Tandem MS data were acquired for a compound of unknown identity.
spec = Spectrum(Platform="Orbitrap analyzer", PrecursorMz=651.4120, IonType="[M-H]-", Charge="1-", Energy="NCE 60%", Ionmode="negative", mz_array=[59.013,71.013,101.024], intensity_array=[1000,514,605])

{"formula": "C36H60O10", "smiles": "CC12CCC(C(C)(O)C(=O)O)C1CCC1(C)C2CCC2C3(C)CCC(O)C(C)(COC4OC(CO)C(O)C(O)C4O)C3CCC21C", "name": "Fumihopaside A", "reported_from": "Aspergillus fumigatus"}
